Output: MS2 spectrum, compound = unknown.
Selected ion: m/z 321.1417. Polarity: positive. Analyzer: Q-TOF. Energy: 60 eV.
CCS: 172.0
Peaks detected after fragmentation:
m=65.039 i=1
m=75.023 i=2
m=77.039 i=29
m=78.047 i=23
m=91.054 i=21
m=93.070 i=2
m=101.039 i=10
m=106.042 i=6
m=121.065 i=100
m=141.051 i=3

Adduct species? [M+H]+. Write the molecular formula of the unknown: C17H18F2N2O2. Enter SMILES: COc1ccc(CNC(=O)NC(C)c2ccc(F)cc2F)cc1. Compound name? 1-[1-(2,4-difluorophenyl)ethyl]-3-[(4-methoxyphenyl)methyl]urea.
